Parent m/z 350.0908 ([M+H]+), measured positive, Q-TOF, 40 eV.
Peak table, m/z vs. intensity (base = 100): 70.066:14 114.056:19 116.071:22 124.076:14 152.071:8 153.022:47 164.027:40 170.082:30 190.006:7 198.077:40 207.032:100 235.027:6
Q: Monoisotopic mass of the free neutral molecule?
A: 349.0829
Q: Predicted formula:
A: C16H16ClN3O4
Q: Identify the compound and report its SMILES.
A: O=C(O)C1CCCN1C(=O)CCc1nc(-c2ccc(Cl)cc2)no1
Q: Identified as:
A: 1-{3-[3-(4-chlorophenyl)-1,2,4-oxadiazol-5-yl]propanoyl}pyrrolidine-2-carboxylic acid
